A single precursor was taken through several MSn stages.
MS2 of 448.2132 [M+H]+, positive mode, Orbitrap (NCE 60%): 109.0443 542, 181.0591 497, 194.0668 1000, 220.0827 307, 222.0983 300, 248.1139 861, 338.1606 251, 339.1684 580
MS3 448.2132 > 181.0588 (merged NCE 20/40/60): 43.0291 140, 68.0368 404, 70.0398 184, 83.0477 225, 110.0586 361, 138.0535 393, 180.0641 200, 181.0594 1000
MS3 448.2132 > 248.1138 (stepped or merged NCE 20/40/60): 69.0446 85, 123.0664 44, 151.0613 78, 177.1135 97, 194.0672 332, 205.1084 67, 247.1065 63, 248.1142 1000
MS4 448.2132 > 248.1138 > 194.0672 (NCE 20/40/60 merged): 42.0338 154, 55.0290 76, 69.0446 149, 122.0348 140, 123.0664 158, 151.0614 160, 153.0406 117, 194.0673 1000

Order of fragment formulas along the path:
C25H27FN5O2+ -(C19H20F)-> C6H7N5O2+
C25H27FN5O2+ -(C14H13F)-> C11H14N5O2+ -(C4H6)-> C7H8N5O2+
Formula:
C25H26FN5O2
Annotated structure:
Cn1c(=O)[nH]c(=O)c2c1nc(N1CCC(Cc3ccccc3)CC1)n2Cc1ccccc1F
